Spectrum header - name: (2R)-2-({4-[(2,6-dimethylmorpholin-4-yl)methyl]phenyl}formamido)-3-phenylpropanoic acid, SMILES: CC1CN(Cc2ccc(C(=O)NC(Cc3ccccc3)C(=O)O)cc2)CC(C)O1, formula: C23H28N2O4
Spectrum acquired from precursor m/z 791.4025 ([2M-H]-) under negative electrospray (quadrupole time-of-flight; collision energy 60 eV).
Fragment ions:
INTENSE (>30%): 351.209 [C22H27N2O2-], 395.198 [C23H27N2O4-]
MODERATE (5-30%): 91.056 [C7H7-], 204.140 [C13H18NO-], 247.146 [C14H19N2O2-]
FAINT (<5%): 147.045 [C9H7O2-], 259.146 [C15H19N2O2-], 324.198
Collision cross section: 287.7
